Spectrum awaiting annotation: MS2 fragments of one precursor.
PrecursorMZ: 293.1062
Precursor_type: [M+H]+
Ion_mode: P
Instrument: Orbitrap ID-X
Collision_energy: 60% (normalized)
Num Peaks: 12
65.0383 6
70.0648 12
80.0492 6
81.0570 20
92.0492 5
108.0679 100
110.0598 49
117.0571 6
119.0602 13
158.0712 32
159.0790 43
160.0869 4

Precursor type [M+H]+; M(neutral) = 293.1062 - 1.0073 = 292.0989 Da.
Candidates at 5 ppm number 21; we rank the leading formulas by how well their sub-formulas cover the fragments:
C13H16N4O2S -1.6 ppm, 100%
C11H10F2N8 -2.5 ppm, 84%
C13H13F5N2 -3.3 ppm, 82%
C10H14F2N4O4 +2.1 ppm, 73%
C15H17ClN2O2 +3.7 ppm, 73%
C13H16N4O2S was retained as the molecular formula: -1.6 ppm, RDBE 8, best fragment agreement.
Peak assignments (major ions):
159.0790 C9H9N3+, loss of C4H8NO2S
158.0712 C9H8N3+, loss of C4H9NO2S
92.0492 C6H6N+, loss of C7H11N3O2S
80.0492 C5H6N+, loss of C8H11N3O2S
70.0648 C4H8N+, loss of C9H9N3O2S
Cleaved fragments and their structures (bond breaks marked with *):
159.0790 *c1cnn(-c2cc(C)ccn2)c1
158.0712 *c1cnn(-c2cc(C)ccn2)c1
92.0492 *c1cc(C)ccn1
80.0492 *c1ccnc(*)c1
Structure: Cc1ccnc(-n2cc(S(=O)(=O)NC3(C)CC3)cn2)c1 (C13H16N4O2S).
